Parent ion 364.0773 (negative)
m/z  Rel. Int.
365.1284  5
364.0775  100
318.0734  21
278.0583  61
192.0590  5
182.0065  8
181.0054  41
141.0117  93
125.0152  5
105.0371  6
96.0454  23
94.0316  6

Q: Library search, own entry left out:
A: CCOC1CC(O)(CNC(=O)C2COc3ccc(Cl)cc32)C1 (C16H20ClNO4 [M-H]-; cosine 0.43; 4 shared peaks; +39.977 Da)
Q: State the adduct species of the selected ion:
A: [M+HCOO]-
Q: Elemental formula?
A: C14H16ClF2NO3
Q: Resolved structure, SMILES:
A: Cc1cc(Cl)ccc1OCC(=O)N1CCC(O)(C(F)F)C1
Q: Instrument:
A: Bruker timsTOF Pro 2
Q: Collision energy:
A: stepped 20/40/60 eV
Q: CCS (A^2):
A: 179.4
